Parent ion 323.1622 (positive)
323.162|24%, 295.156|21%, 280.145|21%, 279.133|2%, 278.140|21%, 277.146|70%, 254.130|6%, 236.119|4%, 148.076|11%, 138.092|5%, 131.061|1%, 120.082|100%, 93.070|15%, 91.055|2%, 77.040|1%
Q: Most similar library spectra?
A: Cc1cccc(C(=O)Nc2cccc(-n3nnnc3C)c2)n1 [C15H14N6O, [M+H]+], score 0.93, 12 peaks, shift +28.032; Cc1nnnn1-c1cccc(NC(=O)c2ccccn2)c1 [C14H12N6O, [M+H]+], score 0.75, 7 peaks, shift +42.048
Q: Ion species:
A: [M+H]+
Q: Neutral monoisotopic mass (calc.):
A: 322.1542
Q: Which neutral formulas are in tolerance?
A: C17H18N6O (+2.2 ppm), C16H23ClN4O (-3.5 ppm), C22H20F2 (+5.0 ppm), C15H28FO2PS (+5.5 ppm), C13H24ClFN4O2 (-7.0 ppm); 39 CHNOPSFCl formulas within 10 ppm
Q: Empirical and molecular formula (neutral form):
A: C17H18N6O
Q: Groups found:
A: amide; benzene ring; pyridine
Q: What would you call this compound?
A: N-[3-(5-methyl-1H-1,2,3,4-tetrazol-1-yl)phenyl]-6-(propan-2-yl)pyridine-2-carboxamide
Q: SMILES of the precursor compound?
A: c1(C(C)C)cccc(C(=O)Nc2cccc(-n3nnnc3C)c2)n1
Q: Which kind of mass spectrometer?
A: Bruker timsTOF Pro 2
Q: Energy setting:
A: 20 eV
Q: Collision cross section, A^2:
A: 187.9
